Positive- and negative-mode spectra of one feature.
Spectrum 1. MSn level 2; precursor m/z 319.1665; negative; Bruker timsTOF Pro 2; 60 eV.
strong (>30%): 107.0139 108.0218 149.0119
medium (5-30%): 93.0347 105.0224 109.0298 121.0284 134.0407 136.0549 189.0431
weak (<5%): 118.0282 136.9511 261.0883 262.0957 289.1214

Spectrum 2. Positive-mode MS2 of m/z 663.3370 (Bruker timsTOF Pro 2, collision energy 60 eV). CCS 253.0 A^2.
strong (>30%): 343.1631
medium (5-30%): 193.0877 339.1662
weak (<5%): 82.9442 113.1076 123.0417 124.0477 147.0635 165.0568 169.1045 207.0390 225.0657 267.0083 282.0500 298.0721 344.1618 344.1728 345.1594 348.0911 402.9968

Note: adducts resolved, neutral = 320.1738 from 319.1665 as [M-H]-; 320.1739 from 663.3370 as [2M+Na]+.
1. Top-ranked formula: C17H24N2O4
2. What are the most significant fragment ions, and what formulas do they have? from the [2M+Na]+ precursor, 343.1631 C17H24N2NaO4+; 225.0657 C13H9N2O2+; 193.0877 C11H13O3+
3. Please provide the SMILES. c1c(C(=O)NC2CCC(=O)N(C)C2)ccc(OCC)c1OCC
